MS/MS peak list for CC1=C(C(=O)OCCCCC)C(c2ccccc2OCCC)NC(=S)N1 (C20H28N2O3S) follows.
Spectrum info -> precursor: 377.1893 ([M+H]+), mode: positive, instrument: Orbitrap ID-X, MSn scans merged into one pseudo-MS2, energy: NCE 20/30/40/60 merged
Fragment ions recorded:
```text
m/z 91.0540 intensidad 145 [C7H7+]
m/z 115.0541 intensidad 490 [C9H7+]
m/z 147.0804 intensidad 141 [C10H11O+]
m/z 171.0223 intensidad 242 [C6H7N2O2S+]
m/z 171.0438 intensidad 999
m/z 188.0705 intensidad 818
m/z 190.0862 intensidad 181
m/z 206.0634 intensidad 130 [C11H12NOS+]
m/z 231.1016 intensidad 190 [C14H15O3+]
m/z 241.1004 intensidad 596 [C11H17N2O2S+]
m/z 318.2063 intensidad 232 [C19H28NO3+]
m/z 377.1892 intensidad 145 [C20H29N2O3S+]
```
